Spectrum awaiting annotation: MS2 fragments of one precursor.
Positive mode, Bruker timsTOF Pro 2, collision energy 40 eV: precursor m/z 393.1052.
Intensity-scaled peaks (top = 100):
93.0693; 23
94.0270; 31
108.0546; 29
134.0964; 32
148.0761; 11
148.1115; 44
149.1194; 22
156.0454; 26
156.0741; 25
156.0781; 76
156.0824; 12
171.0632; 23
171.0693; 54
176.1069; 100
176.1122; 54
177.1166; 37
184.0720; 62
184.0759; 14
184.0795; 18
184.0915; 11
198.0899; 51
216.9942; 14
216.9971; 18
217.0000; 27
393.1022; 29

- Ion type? [M+Na]+
- Formula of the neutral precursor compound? C20H19FN2O2S
- Any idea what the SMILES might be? c1sc(=O)n(CC(=O)N(CC)c2ccccc2C)c1-c1ccccc1F
